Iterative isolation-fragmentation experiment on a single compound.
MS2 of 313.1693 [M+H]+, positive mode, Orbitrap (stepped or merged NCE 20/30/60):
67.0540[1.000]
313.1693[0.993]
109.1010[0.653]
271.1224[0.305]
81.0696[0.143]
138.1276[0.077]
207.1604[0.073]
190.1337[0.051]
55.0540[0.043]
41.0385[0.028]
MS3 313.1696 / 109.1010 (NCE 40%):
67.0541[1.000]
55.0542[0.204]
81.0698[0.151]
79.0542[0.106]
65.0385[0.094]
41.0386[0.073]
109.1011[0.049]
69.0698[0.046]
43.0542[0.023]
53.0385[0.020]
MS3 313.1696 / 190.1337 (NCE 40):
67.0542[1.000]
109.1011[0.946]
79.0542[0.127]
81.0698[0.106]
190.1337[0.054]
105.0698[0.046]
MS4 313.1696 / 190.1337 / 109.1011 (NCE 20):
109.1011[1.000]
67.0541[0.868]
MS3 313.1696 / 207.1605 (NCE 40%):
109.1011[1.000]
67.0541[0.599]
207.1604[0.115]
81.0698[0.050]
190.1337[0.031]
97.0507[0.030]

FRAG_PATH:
C14H25N4O2S+, minus C6H12N4O2S gives C8H13+
{"formula": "C14H24N4O2S", "smiles": "CC(C)n1ncnc1CNS(=O)(=O)CC12CCC(CC1)C2"}
